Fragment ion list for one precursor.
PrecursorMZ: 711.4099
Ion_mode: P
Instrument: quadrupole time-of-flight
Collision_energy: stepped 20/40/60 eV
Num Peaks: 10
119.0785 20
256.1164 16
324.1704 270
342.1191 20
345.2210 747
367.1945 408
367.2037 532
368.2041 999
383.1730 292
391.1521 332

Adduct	[2M+Na]+
Neutral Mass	344.2100
Precursor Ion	C40H56N4NaO6+
Formula	C20H28N2O3
Rdbe	8
Groups	urea; benzene ring; pyrrolidine
Smiles	CC(C)Oc1ccc(C(C)NC(=O)N2CC3C4CCC(O4)C3C2)cc1
